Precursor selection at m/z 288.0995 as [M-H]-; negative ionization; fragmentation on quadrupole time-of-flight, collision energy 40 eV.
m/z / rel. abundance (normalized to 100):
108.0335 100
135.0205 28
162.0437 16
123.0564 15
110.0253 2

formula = C14H15N3O4
groups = amide; methoxy; pyridine; furan
smiles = n1cc(NC(=O)CCNC(=O)c2ccoc2)ccc1OC
